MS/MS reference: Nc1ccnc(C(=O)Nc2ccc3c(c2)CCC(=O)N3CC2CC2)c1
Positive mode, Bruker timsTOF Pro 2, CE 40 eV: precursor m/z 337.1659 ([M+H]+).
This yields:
Intense [above 30% of base peak] | 93.045 [C5H5N2+] 265.109 [C15H13N4O+] 319.156 [C19H19N4O+]
Moderate [5-30%] | 121.040 [C6H5N2O+]
Faint [below 5%] | 111.056 162.079 [C9H10N2O+]
